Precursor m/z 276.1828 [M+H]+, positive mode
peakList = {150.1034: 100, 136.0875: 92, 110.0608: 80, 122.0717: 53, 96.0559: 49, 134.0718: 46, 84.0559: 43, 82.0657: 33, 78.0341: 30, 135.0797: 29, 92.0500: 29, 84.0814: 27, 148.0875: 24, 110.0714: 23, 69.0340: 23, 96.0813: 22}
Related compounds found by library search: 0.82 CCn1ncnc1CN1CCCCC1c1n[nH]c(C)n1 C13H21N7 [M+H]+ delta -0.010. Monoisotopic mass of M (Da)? 275.1746. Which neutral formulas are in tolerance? C11H22FN5O2 (-0.8 ppm), C14H21N5O (+3.3 ppm), C13H26ClN3O (-3.3 ppm), C11H25N5OS (-8.9 ppm); 8 CHNOPSFCl formulas within 10 ppm. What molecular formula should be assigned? C14H21N5O. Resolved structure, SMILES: Cc1nc(C2CCCCN2Cc2nc(C)c(C)o2)n[nH]1. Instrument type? Bruker timsTOF Pro 2. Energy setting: 60 eV. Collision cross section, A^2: 166.0.
